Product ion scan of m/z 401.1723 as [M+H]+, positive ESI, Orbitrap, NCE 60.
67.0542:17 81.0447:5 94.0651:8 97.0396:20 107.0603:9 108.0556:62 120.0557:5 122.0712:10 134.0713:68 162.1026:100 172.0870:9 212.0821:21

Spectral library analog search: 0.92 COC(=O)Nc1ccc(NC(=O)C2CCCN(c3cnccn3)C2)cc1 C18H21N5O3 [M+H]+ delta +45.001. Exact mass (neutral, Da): 400.1648. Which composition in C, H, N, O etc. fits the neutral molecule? C22H20N6O2. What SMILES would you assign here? c1cncc(Oc2ccc(-c3noc(C4CCCN(c5cnccn5)C4)n3)cc2)c1.
